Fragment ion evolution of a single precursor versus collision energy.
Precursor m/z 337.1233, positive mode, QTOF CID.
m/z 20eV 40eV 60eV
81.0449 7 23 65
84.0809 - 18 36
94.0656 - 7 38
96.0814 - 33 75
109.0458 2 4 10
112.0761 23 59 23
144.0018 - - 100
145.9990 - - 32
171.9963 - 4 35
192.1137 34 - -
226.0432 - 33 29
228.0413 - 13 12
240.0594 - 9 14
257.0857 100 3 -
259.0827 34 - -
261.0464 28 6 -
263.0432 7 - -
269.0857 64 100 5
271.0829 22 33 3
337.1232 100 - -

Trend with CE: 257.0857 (C12H15ClFN2O+) dominant early, 144.0018 (C6H4ClFN+) dominant late.
Q: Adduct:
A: [M+H]+
Q: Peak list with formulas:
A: 269.0857 C13H15ClFN2O+; 257.0857 C12H15ClFN2O+; 240.0594 C12H12ClFNO+; 226.0432 C11H10ClFNO+; 192.1137 C10H14N3O+; 171.9963 C7H4ClFNO+; 144.0018 C6H4ClFN+; 112.0761 C6H10NO+
Q: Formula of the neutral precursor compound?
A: C16H18ClFN4O
Q: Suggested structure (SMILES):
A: O=C(Nc1ccc(F)c(Cl)c1)C1CCN(Cc2ncc[nH]2)CC1
